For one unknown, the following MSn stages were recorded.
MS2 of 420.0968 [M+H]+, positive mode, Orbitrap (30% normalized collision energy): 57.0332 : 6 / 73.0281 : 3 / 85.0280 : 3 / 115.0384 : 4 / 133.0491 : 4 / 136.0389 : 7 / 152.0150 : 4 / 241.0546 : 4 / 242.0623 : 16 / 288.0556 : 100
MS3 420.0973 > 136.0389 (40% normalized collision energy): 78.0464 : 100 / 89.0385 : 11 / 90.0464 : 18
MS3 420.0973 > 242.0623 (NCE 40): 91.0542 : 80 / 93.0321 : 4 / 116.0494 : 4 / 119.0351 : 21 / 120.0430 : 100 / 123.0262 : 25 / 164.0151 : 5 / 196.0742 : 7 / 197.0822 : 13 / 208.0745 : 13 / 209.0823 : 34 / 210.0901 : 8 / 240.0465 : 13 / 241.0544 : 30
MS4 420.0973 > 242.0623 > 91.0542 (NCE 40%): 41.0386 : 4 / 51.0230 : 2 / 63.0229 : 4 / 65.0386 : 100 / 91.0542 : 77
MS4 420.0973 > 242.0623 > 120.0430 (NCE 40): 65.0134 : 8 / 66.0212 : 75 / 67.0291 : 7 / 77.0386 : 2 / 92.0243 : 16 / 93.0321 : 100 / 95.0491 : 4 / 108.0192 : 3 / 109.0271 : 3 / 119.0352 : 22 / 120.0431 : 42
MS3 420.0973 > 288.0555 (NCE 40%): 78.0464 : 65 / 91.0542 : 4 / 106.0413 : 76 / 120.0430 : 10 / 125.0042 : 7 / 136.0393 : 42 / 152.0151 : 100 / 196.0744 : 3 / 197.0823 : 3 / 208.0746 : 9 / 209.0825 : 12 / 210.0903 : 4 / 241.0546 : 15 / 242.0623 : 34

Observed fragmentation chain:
C17H18N5O6S+ -(C10H12N4O4S)-> C7H6NO2+
C17H18N5O6S+ -(C5H8O4)-> C12H10N5O2S+
FORMULA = C17H17N5O6S
SMILES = C1(O)C(CO)OC(n2cnc3c(SCc4ccc([N+](=O)[O-])cc4)ncnc32)C1O
